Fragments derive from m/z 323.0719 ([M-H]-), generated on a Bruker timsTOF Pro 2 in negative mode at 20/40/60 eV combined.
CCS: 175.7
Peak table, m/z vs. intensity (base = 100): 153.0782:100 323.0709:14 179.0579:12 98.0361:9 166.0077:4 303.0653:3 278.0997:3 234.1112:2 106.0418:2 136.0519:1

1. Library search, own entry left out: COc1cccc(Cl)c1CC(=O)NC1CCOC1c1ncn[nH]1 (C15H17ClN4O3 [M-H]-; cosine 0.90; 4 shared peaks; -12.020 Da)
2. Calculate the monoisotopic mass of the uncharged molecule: 324.0789
3. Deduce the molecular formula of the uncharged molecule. C14H14ClFN4O2
4. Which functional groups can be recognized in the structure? amide; benzene ring; aryl fluoride; aryl chloride
5. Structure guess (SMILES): O=C(Cc1c(F)cccc1Cl)NC1CCOC1c1ncn[nH]1
